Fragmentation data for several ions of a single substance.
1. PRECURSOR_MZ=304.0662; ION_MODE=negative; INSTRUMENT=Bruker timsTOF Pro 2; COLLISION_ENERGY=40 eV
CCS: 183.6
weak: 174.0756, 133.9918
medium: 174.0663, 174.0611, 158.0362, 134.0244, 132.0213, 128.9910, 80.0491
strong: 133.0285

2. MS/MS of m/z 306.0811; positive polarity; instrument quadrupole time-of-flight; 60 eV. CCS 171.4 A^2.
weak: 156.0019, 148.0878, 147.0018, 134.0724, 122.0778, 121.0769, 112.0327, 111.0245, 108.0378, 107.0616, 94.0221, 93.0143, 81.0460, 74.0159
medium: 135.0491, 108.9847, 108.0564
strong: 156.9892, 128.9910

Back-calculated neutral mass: 305.0735 from 304.0662 as [M-H]-; 305.0738 from 306.0811 as [M+H]+.
Q: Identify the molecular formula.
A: C15H13ClFN3O
Q: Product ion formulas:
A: from the [M+H]+ precursor, 128.9910 C6H3ClF+
Q: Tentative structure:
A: O=C(Nc1cnc(CC2CC2)nc1)c1cc(F)ccc1Cl
